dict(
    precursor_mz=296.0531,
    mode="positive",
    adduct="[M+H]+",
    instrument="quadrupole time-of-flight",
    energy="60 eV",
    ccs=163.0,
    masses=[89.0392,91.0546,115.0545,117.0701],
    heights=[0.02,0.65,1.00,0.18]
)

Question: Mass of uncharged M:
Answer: 295.0449
Question: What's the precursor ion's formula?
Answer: C12H14N3O2S2+
Question: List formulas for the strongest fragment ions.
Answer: 117.0701 C9H9+; 115.0545 C9H7+; 91.0546 C7H7+
Question: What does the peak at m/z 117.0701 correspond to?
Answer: C9H9+
Question: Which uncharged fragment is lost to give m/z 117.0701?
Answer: C3H5N3O2S2
Question: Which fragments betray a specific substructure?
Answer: 91.0546 = benzyl/tropylium
Question: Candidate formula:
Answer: C12H13N3O2S2
Question: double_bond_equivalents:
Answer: 8
Question: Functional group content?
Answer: aniline nitrogen; sulfonamide; benzene ring
Question: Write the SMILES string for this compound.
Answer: CN(c1nncs1)S(=O)(=O)c1ccc2c(c1)CCC2
